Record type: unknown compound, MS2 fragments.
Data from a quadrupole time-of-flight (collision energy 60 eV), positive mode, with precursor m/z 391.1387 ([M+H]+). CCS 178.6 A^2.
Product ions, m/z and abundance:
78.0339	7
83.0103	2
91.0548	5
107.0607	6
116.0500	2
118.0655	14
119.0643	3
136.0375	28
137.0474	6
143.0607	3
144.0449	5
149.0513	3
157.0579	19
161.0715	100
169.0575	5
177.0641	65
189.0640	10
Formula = C19H17F3N4O2
Smiles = n1(CCC(=O)N(CC(F)(F)F)c2ccccn2)cnc2c(C)cccc2c1=O
